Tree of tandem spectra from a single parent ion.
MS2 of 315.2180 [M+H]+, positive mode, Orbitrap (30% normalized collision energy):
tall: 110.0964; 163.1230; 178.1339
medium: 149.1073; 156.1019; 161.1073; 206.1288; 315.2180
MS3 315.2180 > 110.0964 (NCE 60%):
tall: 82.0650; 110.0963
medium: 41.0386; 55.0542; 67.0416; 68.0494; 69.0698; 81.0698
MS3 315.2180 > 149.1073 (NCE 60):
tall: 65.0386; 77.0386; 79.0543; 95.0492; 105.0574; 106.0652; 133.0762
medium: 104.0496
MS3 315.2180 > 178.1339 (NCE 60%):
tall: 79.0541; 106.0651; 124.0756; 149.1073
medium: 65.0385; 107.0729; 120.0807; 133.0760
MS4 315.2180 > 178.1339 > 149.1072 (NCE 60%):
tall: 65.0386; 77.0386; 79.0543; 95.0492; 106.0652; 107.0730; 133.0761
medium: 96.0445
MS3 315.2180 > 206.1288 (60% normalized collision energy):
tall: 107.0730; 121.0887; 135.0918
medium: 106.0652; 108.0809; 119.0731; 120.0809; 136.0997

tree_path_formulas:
C18H27N4O+ -(C11H15N3O)-> C7H12N+
C18H27N4O+ -(C9H14N2O)-> C9H13N2+
C18H27N4O+ -(C8H11NO)-> C10H16N3+ -(CH3N)-> C9H13N2+
C18H27N4O+ -(C7H11N)-> C11H16N3O+
Give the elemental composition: C18H26N4O
Structure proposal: CN(C)c1nccc2c1CN(C(=O)C13CCCC1NCC3)CC2
